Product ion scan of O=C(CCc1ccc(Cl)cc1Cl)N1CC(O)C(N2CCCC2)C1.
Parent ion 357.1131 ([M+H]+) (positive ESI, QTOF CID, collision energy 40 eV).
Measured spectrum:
- LARGE [>30%]: 157.1343 [C8H17N2O+]	113.1080 [C6H13N2+]	172.9924 [C8H7Cl2+]	68.0497 [C4H6N+]	158.9769 [C7H5Cl2+]
- MEDIUM [5-30%]: 84.0809 [C5H10N+]	72.0810 [C4H10N+]	70.0654 [C4H8N+]	139.1237 [C8H15N2+]	96.0814 [C6H10N+]	86.0602 [C4H8NO+]	137.0160 [C8H6Cl+]	128.1078 [C7H14NO+]
